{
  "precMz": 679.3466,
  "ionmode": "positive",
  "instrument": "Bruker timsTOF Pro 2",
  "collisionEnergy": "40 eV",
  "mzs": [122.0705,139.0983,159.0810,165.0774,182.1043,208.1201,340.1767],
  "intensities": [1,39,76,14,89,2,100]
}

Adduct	[2M+H]+
Neutral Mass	339.1695
Formula	C18H21N5O2
Rdbe	11
Groups	urea, benzene ring, furan
Smiles	Cc1c(C(C)NC(=O)NCc2nnc3n2CCC3)oc2ccccc12
